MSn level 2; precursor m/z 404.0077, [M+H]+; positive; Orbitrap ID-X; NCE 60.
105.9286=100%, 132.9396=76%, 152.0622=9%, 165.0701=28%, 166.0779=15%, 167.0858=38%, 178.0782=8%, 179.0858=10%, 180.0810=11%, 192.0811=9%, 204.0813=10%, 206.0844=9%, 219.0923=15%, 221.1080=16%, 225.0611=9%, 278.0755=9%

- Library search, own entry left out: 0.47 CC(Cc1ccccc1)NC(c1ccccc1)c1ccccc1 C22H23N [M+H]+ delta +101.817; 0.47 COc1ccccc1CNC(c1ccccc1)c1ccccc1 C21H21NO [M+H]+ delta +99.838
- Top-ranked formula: C17H14BrN3O2S
- Precursor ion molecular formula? C17H15BrN3O2S+
- Assigned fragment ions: 167.0858 C13H11+; 166.0779 C13H10+; 165.0701 C13H9+
- Neutral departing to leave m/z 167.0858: C4H4BrN3O2S
- What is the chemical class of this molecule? Azoles / Triazoles
- Suggested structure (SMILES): O=C(O)CSc1nnc(Br)n1-c1ccc(C2CC2)c2ccccc12
- State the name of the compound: Lesinurad
